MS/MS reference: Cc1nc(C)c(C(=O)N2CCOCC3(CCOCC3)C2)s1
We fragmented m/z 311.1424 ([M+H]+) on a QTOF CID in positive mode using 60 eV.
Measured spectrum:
70.029:19[C3H4NO+] 70.995:69 77.039:19[C6H5+] 79.054:16[C6H7+] 81.070:17[C6H9+] 83.049:4[C5H7O+] 84.045:4[C4H6NO+] 88.039:4[C3H6NO2+] 91.055:9[C7H7+] 112.022:100[C5H6NS+] 114.018:7 114.038:12[C5H8NS+] 126.037:6 127.046:7 140.017:65[C6H6NOS+] 142.013:4
